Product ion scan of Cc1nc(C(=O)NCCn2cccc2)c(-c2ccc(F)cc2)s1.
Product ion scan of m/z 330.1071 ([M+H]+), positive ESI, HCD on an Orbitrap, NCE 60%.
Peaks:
{94.0649 [102], 134.0399 [56], 151.0011 [1000], 178.9961 [107], 192.0277 [76], 219.0388 [186], 220.0232 [60], 238.0334 [462]}
